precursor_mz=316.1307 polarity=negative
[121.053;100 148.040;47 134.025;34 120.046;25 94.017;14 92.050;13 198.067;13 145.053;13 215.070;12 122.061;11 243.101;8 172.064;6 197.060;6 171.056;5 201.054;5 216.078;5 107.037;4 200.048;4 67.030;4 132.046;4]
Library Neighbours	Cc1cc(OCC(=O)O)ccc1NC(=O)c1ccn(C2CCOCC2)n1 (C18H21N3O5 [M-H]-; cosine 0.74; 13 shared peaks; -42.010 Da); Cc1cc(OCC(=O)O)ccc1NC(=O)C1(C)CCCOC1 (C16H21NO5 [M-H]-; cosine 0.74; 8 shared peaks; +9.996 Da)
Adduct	[M-H]-
Candidate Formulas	C16H25ClFNS (-0.2 ppm), C16H19N3O4 (+1.3 ppm), C11H25FNO6P (-7.5 ppm); 41 CHNOPSFCl formulas within 10 ppm
Formula	C16H19N3O4
Smiles	Cc1cc(OCC(=O)O)ccc1NC(=O)c1ccn(C(C)C)n1
Instrument	Bruker timsTOF Pro 2
Collision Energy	60 eV
Ccs	173.2
